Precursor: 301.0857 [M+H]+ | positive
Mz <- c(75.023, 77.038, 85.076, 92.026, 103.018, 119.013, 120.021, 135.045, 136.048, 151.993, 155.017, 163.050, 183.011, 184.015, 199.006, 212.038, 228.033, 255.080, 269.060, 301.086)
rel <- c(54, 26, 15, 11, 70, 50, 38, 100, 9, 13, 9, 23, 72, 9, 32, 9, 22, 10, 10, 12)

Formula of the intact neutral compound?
C12H16N2O5S
Which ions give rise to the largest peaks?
183.011 C8H7O3S+, 135.045 C8H7O2+, 119.013 C7H3O2+, 103.018 C7H3O+, 75.023 C6H3+
Which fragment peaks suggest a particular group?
77.038 = phenyl
What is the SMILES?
O=C(OC)c1ccc(S(=O)(=O)NCC(=O)NCC)cc1
Instrument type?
Bruker timsTOF Pro 2
CE:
stepped 20/40/60 eV
CCS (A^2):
171.2
